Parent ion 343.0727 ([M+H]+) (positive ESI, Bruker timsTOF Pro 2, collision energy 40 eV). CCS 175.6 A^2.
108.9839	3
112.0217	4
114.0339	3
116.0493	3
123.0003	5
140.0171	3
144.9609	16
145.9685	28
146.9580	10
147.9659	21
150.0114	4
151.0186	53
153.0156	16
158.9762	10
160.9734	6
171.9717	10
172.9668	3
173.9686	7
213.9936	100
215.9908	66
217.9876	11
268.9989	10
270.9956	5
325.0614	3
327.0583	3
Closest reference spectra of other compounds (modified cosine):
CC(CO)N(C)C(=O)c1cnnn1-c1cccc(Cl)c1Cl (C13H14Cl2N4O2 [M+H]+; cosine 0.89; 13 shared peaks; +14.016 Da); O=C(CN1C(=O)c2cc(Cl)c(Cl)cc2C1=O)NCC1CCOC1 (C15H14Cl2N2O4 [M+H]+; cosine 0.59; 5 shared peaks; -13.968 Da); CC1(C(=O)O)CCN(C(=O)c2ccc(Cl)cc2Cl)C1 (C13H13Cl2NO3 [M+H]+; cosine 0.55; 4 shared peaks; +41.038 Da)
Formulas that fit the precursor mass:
C14H16Cl2N4O2 (+1.1 ppm), C12H12ClF5N4 (-4.8 ppm), C15H19ClN2OS2 (+7.9 ppm), C12H9F3N6O3 (-9.9 ppm); 119 CHNOPSFCl formulas within 10 ppm
So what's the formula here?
C14H16Cl2N4O2
Assigned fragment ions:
213.9936 C8H6Cl2N3+, 145.9685 C6H4Cl2+, 144.9609 C6H3Cl2+
Name:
1-(2,3-dichlorophenyl)-N-(2-hydroxy-3-methylbutyl)-1H-1,2,3-triazole-5-carboxamide
Best-matching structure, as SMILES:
CC(C)C(O)CNC(=O)c1cnnn1-c1cccc(Cl)c1Cl
